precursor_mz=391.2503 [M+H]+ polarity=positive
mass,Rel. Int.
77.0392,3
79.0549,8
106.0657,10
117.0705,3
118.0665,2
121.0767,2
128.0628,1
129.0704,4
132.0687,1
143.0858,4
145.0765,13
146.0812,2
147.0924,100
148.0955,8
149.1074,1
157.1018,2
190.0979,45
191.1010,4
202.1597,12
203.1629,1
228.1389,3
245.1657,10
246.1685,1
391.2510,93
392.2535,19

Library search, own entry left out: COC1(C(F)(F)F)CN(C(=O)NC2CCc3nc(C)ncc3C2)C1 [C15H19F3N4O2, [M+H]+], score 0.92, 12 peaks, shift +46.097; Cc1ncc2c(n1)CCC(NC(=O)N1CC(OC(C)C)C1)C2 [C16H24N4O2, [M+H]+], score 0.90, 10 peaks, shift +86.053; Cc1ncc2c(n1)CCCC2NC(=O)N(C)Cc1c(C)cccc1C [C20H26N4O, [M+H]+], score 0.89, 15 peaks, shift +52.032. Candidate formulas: C20H38O5S (-2.5 ppm), C24H30N4O (+2.7 ppm), C22H40Cl2O (-6.7 ppm), C21H36F2O2S (+6.7 ppm); 38 CHNOPSFCl formulas within 10 ppm. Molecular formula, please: C24H30N4O. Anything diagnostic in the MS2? 77.0392 = phenyl. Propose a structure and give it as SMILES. Cc1ncc2c(n1)CCCC2NC(=O)N1CCC2(CCc3ccccc3C2)CC1. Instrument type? Bruker timsTOF Pro 2. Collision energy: stepped 20/40/60 eV.
